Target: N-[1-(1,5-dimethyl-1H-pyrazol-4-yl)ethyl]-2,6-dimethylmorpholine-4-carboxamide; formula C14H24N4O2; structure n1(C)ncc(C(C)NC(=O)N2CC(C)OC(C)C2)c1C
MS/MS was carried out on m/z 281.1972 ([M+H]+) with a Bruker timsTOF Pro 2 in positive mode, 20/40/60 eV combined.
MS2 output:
large: 97.0764 [C5H9N2+]	123.0922 [C7H11N2+]	166.0980 [C8H12N3O+]	281.1978 [C14H25N4O2+] | medium: 70.0287 [C3H4NO+]	142.0869 [C7H12NO2+] | small: 82.0650 [C5H8N+]	84.0441 [C4H6NO+]	185.1291 [C9H17N2O2+]
Ion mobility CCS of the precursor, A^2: 176.6
